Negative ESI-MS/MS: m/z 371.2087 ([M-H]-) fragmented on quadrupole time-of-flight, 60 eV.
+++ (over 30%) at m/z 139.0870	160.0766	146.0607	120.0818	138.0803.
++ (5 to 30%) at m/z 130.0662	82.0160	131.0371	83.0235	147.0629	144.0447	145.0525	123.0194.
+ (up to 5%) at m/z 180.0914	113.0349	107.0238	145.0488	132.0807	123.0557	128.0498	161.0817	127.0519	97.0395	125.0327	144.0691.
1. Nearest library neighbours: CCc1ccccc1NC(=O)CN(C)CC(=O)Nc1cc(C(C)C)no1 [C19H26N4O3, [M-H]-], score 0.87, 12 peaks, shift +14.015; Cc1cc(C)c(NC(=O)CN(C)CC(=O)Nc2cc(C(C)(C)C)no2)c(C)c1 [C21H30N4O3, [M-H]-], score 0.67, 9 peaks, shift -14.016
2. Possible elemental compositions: C20H28N4O3 (-0.4 ppm), C15H29ClN8O (+1.9 ppm), C19H32O7 (+3.2 ppm), C20H33FO3S (+6.8 ppm), C17H31F3O5 (+9.7 ppm); 50 CHNOPSFCl formulas within 10 ppm
3. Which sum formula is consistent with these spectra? C20H28N4O3
4. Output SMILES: C(=O)(CN(C)CC(=O)Nc1cc(C(C)(C)C)no1)Nc1ccccc1CC
